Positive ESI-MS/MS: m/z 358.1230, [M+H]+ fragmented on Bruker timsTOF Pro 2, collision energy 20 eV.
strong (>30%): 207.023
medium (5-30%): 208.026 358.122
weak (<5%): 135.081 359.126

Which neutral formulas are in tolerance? C10H18ClF6N5 (+0.6 ppm), C18H19N3O3S (+2.8 ppm), C10H24ClN7OS2 (-4.2 ppm); 86 CHNOPSFCl formulas within 10 ppm
Candidate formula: C18H19N3O3S
Hydrogen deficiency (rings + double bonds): 11
Functional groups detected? amide; methoxy; benzene ring; thiophene; pyrimidine
Elucidated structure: COc1ccccc1CCNC(=O)c1sc2ncn(C)c(=O)c2c1C
